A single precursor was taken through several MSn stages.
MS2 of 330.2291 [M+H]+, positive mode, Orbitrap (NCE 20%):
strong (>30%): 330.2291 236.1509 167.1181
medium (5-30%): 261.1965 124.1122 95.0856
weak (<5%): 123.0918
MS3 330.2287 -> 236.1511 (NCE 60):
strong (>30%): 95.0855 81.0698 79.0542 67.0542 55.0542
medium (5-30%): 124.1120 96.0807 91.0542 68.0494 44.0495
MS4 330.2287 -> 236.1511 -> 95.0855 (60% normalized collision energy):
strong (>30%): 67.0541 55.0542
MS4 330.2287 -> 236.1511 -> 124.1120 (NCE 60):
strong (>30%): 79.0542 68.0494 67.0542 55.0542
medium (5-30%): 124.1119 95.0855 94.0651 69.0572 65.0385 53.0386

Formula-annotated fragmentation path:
C18H28N5O+ -(C7H10)-> C11H18N5O+ -(C4H7N5O)-> C7H11+
C18H28N5O+ -(C7H10)-> C11H18N5O+ -(C3H4N4O)-> C8H14N+
1. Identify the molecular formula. C18H27N5O
2. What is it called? N-{spiro[2.4]heptan-4-yl}-8-[(4H-1,2,4-triazol-4-yl)methyl]-6-azaspiro[3.4]octane-6-carboxamide
3. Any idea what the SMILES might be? O=C(NC1CCCC12CC2)N1CC(Cn2cnnc2)C2(CCC2)C1
